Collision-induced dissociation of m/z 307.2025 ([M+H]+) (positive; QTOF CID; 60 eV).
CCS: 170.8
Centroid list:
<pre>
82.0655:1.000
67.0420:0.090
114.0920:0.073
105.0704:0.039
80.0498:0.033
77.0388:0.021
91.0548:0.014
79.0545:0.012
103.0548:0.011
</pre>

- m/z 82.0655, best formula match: C5H8N+
- Predicted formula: C17H26N2O3
- Index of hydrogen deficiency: 6
- Any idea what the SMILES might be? CCOCc1ccccc1CNC(=O)C1CC(OC)CN1C
